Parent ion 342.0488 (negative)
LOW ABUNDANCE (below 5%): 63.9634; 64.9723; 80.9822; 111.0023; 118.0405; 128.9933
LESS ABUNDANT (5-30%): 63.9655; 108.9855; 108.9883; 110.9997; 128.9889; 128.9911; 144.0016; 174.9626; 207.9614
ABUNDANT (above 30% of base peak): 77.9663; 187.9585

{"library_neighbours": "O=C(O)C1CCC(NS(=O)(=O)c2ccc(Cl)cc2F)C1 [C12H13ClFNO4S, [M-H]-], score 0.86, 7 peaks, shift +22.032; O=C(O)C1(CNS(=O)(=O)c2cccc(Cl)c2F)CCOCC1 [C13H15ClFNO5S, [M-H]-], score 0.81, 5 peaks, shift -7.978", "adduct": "[M-H]-", "neutral_mass": "343.0558", "candidate_formulas": "C14H15ClFN3O2S (+0.9 ppm), C10H17NO10S (-3.6 ppm), C17H14ClN3OS (+4.3 ppm); 102 CHNOPSFCl formulas within 10 ppm", "formula": "C14H15ClFN3O2S", "fragments": "187.9585 C6H3ClNO2S-; 174.9626 C6H4ClO2S-; 128.9911 C6H3ClF-; 108.9855 C6H2Cl-; 77.9663 NO2S-; 63.9634 O2S-", "rdbe": "8", "groups": "sulfonamide, benzene ring, pyrazole, aryl fluoride, aryl chloride", "smiles": "O=S(=O)(NCc1cnn2c1CCCC2)c1ccc(Cl)cc1F", "instrument": "Bruker timsTOF Pro 2", "collision_energy": "60 eV", "ccs": "174.1"}
